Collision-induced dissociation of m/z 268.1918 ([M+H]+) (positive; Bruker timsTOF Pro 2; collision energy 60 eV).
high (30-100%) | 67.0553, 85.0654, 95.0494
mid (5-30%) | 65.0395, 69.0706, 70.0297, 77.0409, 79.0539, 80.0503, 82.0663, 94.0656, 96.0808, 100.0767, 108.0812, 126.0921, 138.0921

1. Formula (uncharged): C15H25NO3
2. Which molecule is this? 8-(1-ethoxycyclopentanecarbonyl)-5-oxa-8-azaspiro[2.6]nonane
3. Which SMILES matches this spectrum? CCOC1(C(=O)N2CCOCC3(CC3)C2)CCCC1
